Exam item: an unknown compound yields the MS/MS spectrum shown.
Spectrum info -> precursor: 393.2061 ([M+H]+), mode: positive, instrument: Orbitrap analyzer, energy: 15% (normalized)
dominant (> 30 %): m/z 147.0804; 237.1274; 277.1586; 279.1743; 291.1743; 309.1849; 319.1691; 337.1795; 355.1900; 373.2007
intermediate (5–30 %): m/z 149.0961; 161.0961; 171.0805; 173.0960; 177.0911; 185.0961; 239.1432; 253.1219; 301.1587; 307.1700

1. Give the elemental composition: C22H29FO5
2. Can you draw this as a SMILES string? CC1CC2C3CCC4=CC(=O)C=CC4(C)C3(F)C(O)CC2(C)C1(O)C(=O)CO
